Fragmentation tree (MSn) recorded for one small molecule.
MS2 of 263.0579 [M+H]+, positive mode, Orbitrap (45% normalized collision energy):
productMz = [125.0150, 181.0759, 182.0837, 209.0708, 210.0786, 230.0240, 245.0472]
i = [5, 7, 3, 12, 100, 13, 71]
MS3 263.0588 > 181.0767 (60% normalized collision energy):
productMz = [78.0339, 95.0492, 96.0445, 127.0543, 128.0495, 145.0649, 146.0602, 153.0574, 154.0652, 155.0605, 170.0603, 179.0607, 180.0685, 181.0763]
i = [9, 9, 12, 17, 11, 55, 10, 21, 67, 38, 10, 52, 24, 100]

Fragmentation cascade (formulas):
C13H12ClN2O2+ -(CH3ClO2)-> C12H9N2+
1. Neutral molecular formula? C13H11ClN2O2
2. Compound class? Pyridinecarboxylic acids and derivatives
3. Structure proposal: Cc1c(Cl)cccc1Nc1ncccc1C(=O)O
4. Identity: Clonixin
